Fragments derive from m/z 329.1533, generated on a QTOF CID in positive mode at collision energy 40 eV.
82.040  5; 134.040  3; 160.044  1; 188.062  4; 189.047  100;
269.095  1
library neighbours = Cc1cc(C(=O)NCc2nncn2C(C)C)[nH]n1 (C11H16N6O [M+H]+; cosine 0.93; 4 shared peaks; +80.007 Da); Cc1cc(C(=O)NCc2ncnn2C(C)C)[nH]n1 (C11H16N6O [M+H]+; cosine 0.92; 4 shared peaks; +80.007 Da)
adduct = [M+H]+
formula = C16H17FN6O
precursor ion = C16H18FN6O+
groups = amide, benzene ring, pyrazole, aryl fluoride
smiles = CC(C)n1cnnc1CNC(=O)c1ccn(-c2cccc(F)c2)n1
